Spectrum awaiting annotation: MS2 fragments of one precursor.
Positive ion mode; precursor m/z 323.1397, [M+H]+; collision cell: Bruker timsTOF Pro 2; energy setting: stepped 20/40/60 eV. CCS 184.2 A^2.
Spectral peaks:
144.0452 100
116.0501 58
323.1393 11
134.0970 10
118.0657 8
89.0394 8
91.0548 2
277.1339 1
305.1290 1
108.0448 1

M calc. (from [M+H]+): 323.1397 - 1.0073 = 322.1324 Da
Candidate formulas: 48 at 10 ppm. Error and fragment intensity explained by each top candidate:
C12H18N8OS 0.0 ppm, 99%
C19H18N2O3 +2.1 ppm, 99%
C13H19N6O2P +5.3 ppm, 100%
C12H15FN8O2 +6.9 ppm, 100%
Candidate C19H18N2O3 preferred (+2.1 ppm, RDBE 12); candidates such as C13H19N6O2P achieve the same coverage only with more heteroatom kinds.
Explained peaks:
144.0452 C9H6NO+, loss of C10H13NO2
134.0970 C9H12N+, loss of C10H7NO3
118.0657 C8H8N+, loss of C11H11NO3
116.0501 C8H6N+, loss of C11H13NO3
Substructures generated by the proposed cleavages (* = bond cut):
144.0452 *C(=O)c1cccc2cc[nH]c12
134.0970 *Nc1ccc(C(*)(C)C)cc1
118.0657 *c1cccc2cc[nH]c12
116.0501 *c1cccc2cc[nH]c12
These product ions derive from CC(C)(C(=O)O)c1ccc(NC(=O)c2cccc3cc[nH]c23)cc1, molecular formula C19H18N2O3.
